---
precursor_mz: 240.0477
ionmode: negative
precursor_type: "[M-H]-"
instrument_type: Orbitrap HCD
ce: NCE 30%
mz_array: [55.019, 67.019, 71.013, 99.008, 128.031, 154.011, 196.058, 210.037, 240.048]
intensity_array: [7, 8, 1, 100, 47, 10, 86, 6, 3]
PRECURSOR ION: C11H8F2NO3-
FRAGMENTS: 210.037 C10H6F2NO2-, 196.058 C10H8F2NO-, 154.011 C7H2F2NO-, 128.031 C6H4F2N-, 99.008 C4H3O3-, 67.019 C4H3O-, 55.019 C3H3O-
NEUTRAL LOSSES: CH2O (formaldehyde) to 210.037, CO2 (carbon dioxide) to 196.058
FORMULA: C11H9F2NO3
RDBE: 7
SMILES: O=C(O)C1CC(=O)N(c2cc(F)cc(F)c2)C1
